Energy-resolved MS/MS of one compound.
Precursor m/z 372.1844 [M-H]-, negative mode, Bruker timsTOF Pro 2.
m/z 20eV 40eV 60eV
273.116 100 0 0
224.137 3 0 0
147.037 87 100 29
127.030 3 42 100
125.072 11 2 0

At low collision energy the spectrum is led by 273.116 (C14H14FN4O-); at high energy, 127.030 (C8H3N2-) takes over.
1. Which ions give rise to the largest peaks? 273.116 C14H14FN4O-, 147.037 C8H4FN2-, 127.030 C8H3N2-, 125.072 C6H9N2O-
2. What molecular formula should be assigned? C19H24FN5O2
3. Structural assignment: CC(C)(C)NC(=O)N1CCC(NC(=O)c2cc3nccnc3cc2F)CC1
